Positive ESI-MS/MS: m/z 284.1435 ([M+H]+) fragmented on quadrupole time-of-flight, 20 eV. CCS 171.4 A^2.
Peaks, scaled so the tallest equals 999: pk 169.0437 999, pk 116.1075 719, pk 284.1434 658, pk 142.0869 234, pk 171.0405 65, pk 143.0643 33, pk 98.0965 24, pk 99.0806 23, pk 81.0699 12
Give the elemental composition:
C13H21N3O2S
Give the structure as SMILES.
CCCc1csc(NC(=O)N2CCC(CO)CC2)n1
